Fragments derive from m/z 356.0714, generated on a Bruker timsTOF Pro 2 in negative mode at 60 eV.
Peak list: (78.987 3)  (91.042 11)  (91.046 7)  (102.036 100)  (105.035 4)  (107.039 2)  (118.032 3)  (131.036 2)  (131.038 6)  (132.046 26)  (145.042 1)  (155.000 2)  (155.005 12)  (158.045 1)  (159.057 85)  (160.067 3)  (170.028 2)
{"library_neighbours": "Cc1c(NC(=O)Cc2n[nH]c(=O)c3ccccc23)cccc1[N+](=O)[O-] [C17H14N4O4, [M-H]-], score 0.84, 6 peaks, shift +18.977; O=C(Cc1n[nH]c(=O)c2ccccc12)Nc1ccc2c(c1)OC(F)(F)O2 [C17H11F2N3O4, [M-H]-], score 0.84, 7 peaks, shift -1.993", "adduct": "[M-H]-", "candidate_formulas": "C17H15N3O4S (+1.0 ppm), C10H9F6N7O (+3.9 ppm), C10H12FN9O3S (+5.3 ppm), C11H20ClN3O6S (+7.1 ppm); 111 CHNOPSFCl formulas within 10 ppm", "formula": "C17H15N3O4S", "fragments": "159.057 C9H7N2O-, 155.005 C6H5NO2S-, 132.046 C8H6NO-, 131.038 C8H5NO-, 105.035 C7H5O-, 102.036 C7H4N-, 91.042 C6H5N-", "rdbe": "12", "groups": "amide; sulfone; benzene ring", "smiles": "CS(=O)(=O)c1ccc(NC(=O)Cc2n[nH]c(=O)c3ccccc23)cc1"}
